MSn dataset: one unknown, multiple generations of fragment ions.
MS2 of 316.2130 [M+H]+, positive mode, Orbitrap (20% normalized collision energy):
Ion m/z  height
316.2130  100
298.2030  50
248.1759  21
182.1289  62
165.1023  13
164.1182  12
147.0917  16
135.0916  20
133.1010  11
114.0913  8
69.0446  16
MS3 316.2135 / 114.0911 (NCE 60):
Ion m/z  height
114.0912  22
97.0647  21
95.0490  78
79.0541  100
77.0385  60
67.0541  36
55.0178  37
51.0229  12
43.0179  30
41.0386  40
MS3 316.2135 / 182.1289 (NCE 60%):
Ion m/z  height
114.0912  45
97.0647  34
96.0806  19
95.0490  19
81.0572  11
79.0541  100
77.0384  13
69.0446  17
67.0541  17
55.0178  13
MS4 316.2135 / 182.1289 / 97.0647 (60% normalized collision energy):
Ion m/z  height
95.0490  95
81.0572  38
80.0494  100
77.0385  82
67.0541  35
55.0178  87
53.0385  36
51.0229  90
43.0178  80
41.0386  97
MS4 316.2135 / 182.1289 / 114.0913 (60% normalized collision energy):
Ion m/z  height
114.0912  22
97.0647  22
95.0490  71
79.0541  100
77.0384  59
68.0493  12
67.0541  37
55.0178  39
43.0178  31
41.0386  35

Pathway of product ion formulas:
C17H26N5O+, minus C11H14N4 gives C6H12NO+
C17H26N5O+, minus C8H10N2 gives C9H16N3O+, minus C3H7N3 gives C6H9O+
C17H26N5O+, minus C8H10N2 gives C9H16N3O+, minus C3H4N2 gives C6H12NO+
Formula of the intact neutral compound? C17H25N5O. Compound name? rac-(1R,2R)-2-{[(5-cyclobutyl-1H-pyrazol-3-yl)methyl]amino}-4-[(1H-pyrazol-1-yl)methyl]cyclopentan-1-ol. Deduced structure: OC1CC(Cn2cccn2)CC1NCc1cc(C2CCC2)[nH]n1.
